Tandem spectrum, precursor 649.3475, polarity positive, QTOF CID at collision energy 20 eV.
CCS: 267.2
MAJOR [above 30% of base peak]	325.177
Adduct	[2M+H]+
Neutral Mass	324.1699
Formula	C17H20N6O
Fragments	325.177 C17H21N6O+
